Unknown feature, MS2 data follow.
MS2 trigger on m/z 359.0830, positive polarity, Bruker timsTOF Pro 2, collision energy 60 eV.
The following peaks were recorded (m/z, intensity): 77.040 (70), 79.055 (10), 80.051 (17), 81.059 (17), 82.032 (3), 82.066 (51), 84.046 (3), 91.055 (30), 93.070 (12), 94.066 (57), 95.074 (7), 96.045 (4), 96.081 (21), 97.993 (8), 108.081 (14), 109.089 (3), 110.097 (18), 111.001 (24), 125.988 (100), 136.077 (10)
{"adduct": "[M+H]+", "neutral_mass": "358.0754", "precursor_ion": "C15H20ClN2O4S+", "fragments": "94.066 C6H8N+; 82.066 C5H8N+; 77.040 C6H5+", "diagnostic_ions": "77.040 = phenyl", "formula": "C15H19ClN2O4S", "rdbe": "7", "groups": "lactam; methoxy; sulfonamide; benzene ring; aryl chloride", "smiles": "COc1ccc(Cl)c(S(=O)(=O)NC2CCC(=O)NC2C2CC2)c1", "name": "2-chloro-N-(2-cyclopropyl-6-oxopiperidin-3-yl)-5-methoxybenzene-1-sulfonamide"}
